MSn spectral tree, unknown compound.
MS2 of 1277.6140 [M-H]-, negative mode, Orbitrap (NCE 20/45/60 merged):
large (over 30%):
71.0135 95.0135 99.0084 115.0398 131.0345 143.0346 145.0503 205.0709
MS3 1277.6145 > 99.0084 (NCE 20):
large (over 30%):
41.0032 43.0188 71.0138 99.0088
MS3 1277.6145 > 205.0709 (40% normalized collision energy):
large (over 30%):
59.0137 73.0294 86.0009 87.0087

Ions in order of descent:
C61H97O28- -(C57H94O25)-> C4H3O3-
C61H97O28- -(C53H84O22)-> C8H13O6-
Molecular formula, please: C61H98O28. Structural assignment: CC(=O)OC1CC2(C)C3(C)CCC4C(C)(C)C(OC5OC(C(=O)O)C(O)C(OC6OC(CO)C(O)C(O)C6OC6OC(C)C(O)C(O)C6OC6OCC(O)(CO)C6O)C5OC5OC(CO)C(O)C(O)C5O)CCC4(C)C3CCC23OCC12CCC(C)(C)CC23.
